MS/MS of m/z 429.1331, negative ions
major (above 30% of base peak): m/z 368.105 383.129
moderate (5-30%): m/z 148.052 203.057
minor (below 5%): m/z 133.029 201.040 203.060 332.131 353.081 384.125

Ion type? [M+HCOO]-
Formula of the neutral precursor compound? C20H21ClN4O2
Precursor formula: C21H22ClN4O4-
What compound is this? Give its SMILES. Cn1cnc2[nH]c(=O)cc(C(=O)N3CCC(c4ccc(Cl)cc4)C3(C)C)c21
Which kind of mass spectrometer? Bruker timsTOF Pro 2
CE: 20/40/60 eV combined
CCS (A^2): 200.4
